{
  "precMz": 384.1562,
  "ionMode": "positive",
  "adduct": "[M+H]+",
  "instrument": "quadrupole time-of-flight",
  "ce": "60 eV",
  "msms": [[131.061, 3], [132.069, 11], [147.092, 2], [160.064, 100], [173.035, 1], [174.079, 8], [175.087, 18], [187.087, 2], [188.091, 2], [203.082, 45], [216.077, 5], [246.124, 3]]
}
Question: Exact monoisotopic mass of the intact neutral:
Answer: 383.1481
Question: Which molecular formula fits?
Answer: C20H21N3O5
Question: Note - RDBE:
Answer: 12
Question: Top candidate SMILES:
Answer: CC1C(=O)Nc2cc(C(=O)NCCOc3ccc4c(c3)OCO4)ccc2N1C
